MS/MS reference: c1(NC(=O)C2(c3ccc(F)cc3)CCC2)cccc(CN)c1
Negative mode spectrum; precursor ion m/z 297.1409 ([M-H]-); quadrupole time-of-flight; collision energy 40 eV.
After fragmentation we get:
118.0284/5.4
121.0456/100.0
135.0253/73.2
149.0740/3.5
269.1095/30.9
